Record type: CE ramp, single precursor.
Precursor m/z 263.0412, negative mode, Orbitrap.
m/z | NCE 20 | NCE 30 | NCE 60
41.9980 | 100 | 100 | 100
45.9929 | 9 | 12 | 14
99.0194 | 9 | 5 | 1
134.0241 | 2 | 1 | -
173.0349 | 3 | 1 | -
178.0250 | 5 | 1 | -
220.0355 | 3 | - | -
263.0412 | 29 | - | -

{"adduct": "[M-H]-", "fragments": "45.9929 NO2-, 41.9980 CNO-", "formula": "C10H8N4O5", "smiles": "O=C1CN(N=CC=Cc2ccc([N+](=O)[O-])o2)C(=O)N1", "name": "Furagin"}
